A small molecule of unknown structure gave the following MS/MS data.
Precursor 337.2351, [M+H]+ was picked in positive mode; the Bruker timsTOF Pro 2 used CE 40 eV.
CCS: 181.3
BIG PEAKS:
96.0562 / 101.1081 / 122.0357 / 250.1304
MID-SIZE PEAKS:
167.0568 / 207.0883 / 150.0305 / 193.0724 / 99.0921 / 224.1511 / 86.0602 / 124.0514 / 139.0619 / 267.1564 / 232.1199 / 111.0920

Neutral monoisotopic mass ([M+H]+): 337.2351 - 1.0073 = 336.2278 Da
Against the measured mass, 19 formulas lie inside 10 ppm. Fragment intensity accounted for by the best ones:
C16H28N6O2 +1.3 ppm, 99%
C11H29ClN10 +3.9 ppm, 69%
C14H27F3N6 +8.6 ppm, 95%
The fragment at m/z 150.0305 argues against C14H27F3N6, since only C16H28N6O2 gives a fit, namely C6H4N3O2+.
Fragment-based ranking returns C16H28N6O2; error = +1.3 ppm, RDBE = 6.
How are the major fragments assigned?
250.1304 C11H16N5O2+, loss of C5H13N
207.0883 C9H11N4O2+, loss of C7H18N2
193.0724 C8H9N4O2+, loss of C8H20N2
167.0568 C6H7N4O2+, loss of C10H22N2
150.0305 C6H4N3O2+, loss of C10H25N3
122.0357 C5H4N3O+, loss of C11H25N3O
101.1081 C5H13N2+, loss of C11H16N4O2
99.0921 C5H11N2+, loss of C11H18N4O2
96.0562 C4H6N3+, loss of C12H23N3O2
Which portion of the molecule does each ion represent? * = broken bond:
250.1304 *C(=O)Nc1ccn(CC(=O)N2CCN(C)CC2)n1
167.0568 *NC(=O)Nc1ccn(CC(*)=O)n1
150.0305 *C(=O)Cn1ccc(NC(*)=O)n1
101.1081 *N1CCN(C)CC1
The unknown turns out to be 1-{1-[2-(4-methylpiperazin-1-yl)-2-oxoethyl]-1H-pyrazol-3-yl}-3-(pentan-3-yl)urea; its formula is C16H28N6O2 and its SMILES is CCC(CC)NC(=O)Nc1ccn(CC(=O)N2CCN(C)CC2)n1.
